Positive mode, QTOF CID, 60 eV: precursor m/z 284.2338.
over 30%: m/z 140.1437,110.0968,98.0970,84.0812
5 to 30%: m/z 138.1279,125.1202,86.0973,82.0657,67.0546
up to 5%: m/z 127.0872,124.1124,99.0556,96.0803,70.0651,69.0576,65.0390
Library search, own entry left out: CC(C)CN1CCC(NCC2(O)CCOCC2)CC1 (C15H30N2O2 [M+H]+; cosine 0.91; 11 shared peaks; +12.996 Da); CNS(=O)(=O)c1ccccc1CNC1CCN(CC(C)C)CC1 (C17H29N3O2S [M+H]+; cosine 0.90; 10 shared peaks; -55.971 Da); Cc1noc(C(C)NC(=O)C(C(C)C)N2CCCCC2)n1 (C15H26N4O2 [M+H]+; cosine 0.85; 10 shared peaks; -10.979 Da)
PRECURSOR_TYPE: [M+H]+
Monoisotopic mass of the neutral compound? 283.2260
Formula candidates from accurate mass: C15H29N3O2 (+1.9 ppm), C8H26FN9O (+7.4 ppm)
Neutral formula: C15H29N3O2
Which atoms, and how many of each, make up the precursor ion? C15H30N3O2+
Characteristic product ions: 84.0812 = tetrahydropyridinium (piperidine type)
Identify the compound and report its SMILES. CC(C)CN1CCC(NC(=O)NC2CCOCC2)CC1
